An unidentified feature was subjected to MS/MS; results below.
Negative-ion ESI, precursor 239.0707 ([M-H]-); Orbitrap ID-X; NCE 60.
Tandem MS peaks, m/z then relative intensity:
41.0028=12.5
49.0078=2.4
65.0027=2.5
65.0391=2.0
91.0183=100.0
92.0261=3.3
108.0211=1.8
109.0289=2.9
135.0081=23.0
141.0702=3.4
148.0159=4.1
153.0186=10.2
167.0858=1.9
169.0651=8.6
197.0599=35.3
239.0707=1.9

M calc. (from [M-H]-): 239.0707 + 1.0073 = 240.0780 Da
Neutral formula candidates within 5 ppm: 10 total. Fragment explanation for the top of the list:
C9H13N4O2P +1.5 ppm, 82%
C15H12O3 -2.8 ppm, 95%
C8H9FN6O2 +3.6 ppm, 82%
Only C15H12O3 explains m/z 167.0858, assigning it to C13H11-; C9H13N4O2P does not.
Note: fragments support C15H12O3 best. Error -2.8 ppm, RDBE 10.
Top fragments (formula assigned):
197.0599 C13H9O2-, loss of C2H2O
169.0651 C12H9O-, loss of C3H2O2
148.0159 C8H4O3-, loss of C7H7
135.0081 C7H3O3-, loss of C8H8
92.0261 C6H4O-, loss of C9H7O2
91.0183 C6H3O-, loss of C9H8O2
41.0028 C2HO-, loss of C13H10O2
Identification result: 7-hydroxyflavanone (C15H12O3) with SMILES O=C1CC(c2ccccc2)Oc2cc(O)ccc21.
Why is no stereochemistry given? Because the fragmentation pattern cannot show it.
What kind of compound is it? Flavonoids
